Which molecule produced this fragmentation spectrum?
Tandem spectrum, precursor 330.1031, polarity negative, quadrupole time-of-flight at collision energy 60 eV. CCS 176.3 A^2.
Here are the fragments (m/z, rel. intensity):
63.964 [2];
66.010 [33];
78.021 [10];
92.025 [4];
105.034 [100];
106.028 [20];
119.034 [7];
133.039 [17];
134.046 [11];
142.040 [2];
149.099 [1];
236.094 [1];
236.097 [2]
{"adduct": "[M-H]-", "neutral_mass": "331.1103", "precursor_ion": "C15H16N5O2S-", "fragments": "134.046 C5H4N5-; 119.034 C5H3N4-", "formula": "C15H17N5O2S", "rdbe": "10", "groups": "sulfonamide, benzene ring, pyrimidine", "smiles": "CC(C)(C)c1ccccc1S(=O)(=O)Nc1nc2ncccn2n1"}
